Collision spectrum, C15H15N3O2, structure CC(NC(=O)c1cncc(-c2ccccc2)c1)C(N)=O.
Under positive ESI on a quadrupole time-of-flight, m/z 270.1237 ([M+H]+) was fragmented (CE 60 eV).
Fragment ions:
m/z	int	assignment
154.066	100	C11H8N+
155.073	71	C11H9N+
127.055	48
129.070	7
128.050	7
181.077	5	C12H9N2+
78.034	5	C5H4N+
180.081	5
77.038	5	C6H5+
152.064	4
167.073	3
CCS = 169.8
